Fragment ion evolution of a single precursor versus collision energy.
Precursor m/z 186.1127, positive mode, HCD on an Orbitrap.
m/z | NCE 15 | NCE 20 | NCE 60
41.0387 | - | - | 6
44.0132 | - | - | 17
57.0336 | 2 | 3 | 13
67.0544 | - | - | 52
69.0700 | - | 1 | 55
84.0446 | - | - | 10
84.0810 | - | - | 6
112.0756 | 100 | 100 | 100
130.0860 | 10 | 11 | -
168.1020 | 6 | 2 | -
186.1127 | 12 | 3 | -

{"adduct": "[M+H]+", "formula": "C9H15NO3", "smiles": "CCC(=O)NC1CCC(C(=O)O)C1"}
